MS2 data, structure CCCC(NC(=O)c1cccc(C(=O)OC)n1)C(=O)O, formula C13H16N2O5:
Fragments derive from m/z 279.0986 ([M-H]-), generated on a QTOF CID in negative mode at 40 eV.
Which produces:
mz;RelativeIntensity;ion
78.036;287;C5H4N-
92.051;62;C6H6N-
93.022;1000;C5H3NO-
108.046;82;C6H6NO-
118.030;96;C7H4NO-
130.056;45;
136.039;87;
235.106;57;
Ion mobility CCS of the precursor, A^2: 171.8
